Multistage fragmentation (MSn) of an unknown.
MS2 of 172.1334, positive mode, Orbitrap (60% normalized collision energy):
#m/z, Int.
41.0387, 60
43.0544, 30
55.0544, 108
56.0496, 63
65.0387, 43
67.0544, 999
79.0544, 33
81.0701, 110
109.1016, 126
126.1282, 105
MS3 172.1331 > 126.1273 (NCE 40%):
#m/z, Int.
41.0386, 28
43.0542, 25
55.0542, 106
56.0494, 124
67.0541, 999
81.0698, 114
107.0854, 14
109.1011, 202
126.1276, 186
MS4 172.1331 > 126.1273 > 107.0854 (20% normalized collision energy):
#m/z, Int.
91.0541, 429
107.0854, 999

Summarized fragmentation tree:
C9H18NO2+ -(CH2O2)-> C8H16N+ -(H5N)-> C8H11+
- Which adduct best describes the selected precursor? [M+H]+
- Formula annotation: C9H17NO2
- Structure, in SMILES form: CCC1CCC(N)(C(=O)O)CC1
- Title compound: 1-Amino-4-ethylcyclohexanecarboxylic acid
